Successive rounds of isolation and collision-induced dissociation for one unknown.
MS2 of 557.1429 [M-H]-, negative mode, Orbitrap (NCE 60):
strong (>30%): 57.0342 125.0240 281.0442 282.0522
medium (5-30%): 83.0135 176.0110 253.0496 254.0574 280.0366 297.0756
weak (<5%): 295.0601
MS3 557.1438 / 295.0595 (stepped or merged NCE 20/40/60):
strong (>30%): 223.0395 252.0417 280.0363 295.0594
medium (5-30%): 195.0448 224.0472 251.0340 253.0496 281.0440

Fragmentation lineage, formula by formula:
C31H25O10-, minus C14H14O5 gives C17H11O5-
{"formula": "C31H26O10", "smiles": "c1cc(C2Oc3cc(O)c(C4C(=O)c5c(O)cc(O)cc5OC4c4ccc(OC)cc4)c(O)c3CC2O)ccc1O"}
